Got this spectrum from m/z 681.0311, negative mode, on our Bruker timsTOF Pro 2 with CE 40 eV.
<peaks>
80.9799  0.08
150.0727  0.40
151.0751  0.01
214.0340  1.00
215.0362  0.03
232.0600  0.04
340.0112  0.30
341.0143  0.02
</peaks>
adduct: [2M-H]-
formula: C14H12FNO4S2
precursor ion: C28H23F2N2O8S4-
fragments: 214.0340 C9H9FNO2S-, 150.0727 C9H9FN-, 80.9799 C4HS-
smiles: C1CCN(S(=O)(=O)c2cc(C(=O)O)cs2)c2cc(F)ccc21
